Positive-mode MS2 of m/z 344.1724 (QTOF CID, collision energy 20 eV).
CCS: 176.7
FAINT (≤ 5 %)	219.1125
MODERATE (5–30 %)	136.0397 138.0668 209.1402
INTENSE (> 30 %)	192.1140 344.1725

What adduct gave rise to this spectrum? [M+H]+
Chemical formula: C17H21N5O3
Enter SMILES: O=c1c(N2CCC(NC(=O)c3c(C)ccnc3O)CC2)nccn1C
